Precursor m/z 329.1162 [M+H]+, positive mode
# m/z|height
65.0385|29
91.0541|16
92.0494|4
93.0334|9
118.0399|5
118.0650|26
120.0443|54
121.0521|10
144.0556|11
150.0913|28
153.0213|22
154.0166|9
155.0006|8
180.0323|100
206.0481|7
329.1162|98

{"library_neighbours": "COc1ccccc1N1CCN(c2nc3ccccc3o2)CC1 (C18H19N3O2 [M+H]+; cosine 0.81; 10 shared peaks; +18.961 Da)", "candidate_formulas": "C17H17ClN4O (-0.5 ppm), C10H16F4N6S (-1.2 ppm), C13H18FN4O3P (-3.4 ppm), C16H21ClO5 (+3.6 ppm), C14H23ClF2O2S (+4.2 ppm); 33 CHNOPSFCl formulas within 5 ppm", "formula": "C17H17ClN4O", "groups": "methoxy, aniline nitrogen, nitrile, benzene ring, pyridine, piperazine, aryl chloride", "smiles": "COc1ccccc1N1CCN(c2ncc(C#N)cc2Cl)CC1", "instrument": "Orbitrap ID-X, MSn scans merged into one pseudo-MS2", "collision_energy": "stepped or merged NCE 20/40/45/60"}
